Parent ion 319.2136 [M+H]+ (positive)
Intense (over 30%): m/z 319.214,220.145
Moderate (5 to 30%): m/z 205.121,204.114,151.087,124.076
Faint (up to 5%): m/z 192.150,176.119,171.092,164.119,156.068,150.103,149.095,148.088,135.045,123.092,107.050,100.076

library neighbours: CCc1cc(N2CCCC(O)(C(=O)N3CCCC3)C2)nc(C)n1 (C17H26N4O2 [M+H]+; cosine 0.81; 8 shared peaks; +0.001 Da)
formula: C17H26N4O2
fragments: 220.145 C12H18N3O+, 204.114 C11H14N3O+, 171.092 C11H11N2+, 164.119 C9H14N3+, 151.087 C8H11N2O+, 148.088 C8H10N3+, 135.045 C8H7O2+, 124.076 C7H10NO+
smiles: CC(C)c1nccc(N2CCCC(O)(C(=O)N3CCCC3)C2)n1
instrument: Bruker timsTOF Pro 2
collision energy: 20/40/60 eV combined
ccs: 178.3
